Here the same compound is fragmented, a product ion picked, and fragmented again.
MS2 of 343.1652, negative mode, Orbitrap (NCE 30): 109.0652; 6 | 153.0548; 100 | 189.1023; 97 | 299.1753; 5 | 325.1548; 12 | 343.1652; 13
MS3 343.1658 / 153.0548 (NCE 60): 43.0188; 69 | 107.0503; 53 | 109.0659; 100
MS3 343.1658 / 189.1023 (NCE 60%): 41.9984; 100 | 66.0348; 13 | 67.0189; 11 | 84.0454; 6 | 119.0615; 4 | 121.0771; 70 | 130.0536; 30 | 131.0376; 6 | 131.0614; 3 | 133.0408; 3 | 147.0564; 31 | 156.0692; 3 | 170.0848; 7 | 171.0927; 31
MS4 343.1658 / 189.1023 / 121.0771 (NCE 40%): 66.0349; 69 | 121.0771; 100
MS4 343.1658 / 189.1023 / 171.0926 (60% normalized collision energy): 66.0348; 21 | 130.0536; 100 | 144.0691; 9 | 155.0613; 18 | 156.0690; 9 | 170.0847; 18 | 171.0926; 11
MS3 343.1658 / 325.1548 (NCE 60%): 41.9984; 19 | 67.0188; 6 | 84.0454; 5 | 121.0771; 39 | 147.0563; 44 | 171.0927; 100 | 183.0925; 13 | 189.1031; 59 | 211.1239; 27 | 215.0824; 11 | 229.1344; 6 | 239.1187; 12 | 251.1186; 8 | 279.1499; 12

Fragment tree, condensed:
C19H23N2O4-, minus C11H14N2O gives C8H9O3-
C19H23N2O4-, minus C8H10O3 gives C11H13N2O-, minus C4H4O gives C7H9N2-
C19H23N2O4-, minus C8H10O3 gives C11H13N2O-, minus H2O gives C11H11N2-
C19H23N2O4-, minus H2O gives C19H21N2O3-
1. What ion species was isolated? [M-H]-
2. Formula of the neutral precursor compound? C19H24N2O4
3. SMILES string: Cc1c(NC(=O)C2CC2)cccc1NC(=O)C1CCCCC1C(=O)O
